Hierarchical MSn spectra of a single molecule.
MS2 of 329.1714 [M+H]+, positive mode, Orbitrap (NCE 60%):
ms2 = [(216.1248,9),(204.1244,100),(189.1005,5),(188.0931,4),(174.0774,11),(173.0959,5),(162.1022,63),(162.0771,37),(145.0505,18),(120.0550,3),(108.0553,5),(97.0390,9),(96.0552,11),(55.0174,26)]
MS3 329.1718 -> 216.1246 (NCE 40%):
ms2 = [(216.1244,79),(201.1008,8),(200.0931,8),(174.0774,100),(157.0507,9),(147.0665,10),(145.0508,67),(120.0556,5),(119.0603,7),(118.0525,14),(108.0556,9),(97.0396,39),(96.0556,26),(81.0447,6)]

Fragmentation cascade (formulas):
C16H21N6O2+ -(C5H7NO2)-> C11H14N5+
{"formula": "C16H20N6O2", "smiles": "CC(=O)N1CC(C(=O)Nc2cc(C(C)C)nn2-c2ncccn2)C1"}
